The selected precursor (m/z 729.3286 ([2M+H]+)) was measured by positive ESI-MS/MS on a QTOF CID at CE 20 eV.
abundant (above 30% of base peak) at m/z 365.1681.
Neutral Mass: 364.1598
Formula: C19H22F2N2O3
